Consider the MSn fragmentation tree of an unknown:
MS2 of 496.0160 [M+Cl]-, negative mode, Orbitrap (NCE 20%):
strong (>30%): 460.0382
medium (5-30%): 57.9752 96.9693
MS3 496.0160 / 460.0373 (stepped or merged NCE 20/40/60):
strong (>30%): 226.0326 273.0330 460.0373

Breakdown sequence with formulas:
C18H15ClN5O6S2-, minus ClH gives C18H14N5O6S2-
Which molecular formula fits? C18H15N5O6S2. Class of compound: Benzenesulfonamides. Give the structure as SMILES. c1cc(S(=O)(=O)Nc2nccnc2OC)ccc1NC(=O)C=Cc1ccc([N+](=O)[O-])s1. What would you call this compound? Necrosulfonamide.
